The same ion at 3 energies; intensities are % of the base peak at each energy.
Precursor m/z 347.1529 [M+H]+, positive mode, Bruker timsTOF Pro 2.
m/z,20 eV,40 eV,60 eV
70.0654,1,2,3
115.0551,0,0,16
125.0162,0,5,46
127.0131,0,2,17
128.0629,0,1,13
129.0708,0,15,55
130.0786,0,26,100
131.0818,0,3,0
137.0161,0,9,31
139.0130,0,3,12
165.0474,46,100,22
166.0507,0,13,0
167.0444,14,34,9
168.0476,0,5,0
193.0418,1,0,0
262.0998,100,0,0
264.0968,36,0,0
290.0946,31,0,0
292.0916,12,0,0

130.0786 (C10H10+) becomes the base peak at high energy, while 262.0998 (C15H17ClNO+) holds that role at low energy.
Q: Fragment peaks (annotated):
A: 290.0946 C16H17ClNO2+, 262.0998 C15H17ClNO+, 165.0474 C10H10Cl+, 137.0161 C8H6Cl+, 130.0786 C10H10+, 129.0708 C10H9+, 128.0629 C10H8+, 125.0162 C7H6Cl+
Q: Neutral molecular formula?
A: C19H23ClN2O2
Q: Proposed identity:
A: 1-[1-(3-chlorophenyl)cyclobutanecarbonyl]-N-cyclopropylpyrrolidine-2-carboxamide
Q: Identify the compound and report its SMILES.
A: O=C(NC1CC1)C1CCCN1C(=O)C1(c2cccc(Cl)c2)CCC1
